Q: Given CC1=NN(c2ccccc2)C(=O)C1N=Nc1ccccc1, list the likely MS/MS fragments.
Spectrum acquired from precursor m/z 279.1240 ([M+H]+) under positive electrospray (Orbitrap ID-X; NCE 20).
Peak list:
92.049	5
93.057	30
119.060	15
120.044	5
159.055	4
186.066	9
279.125	100
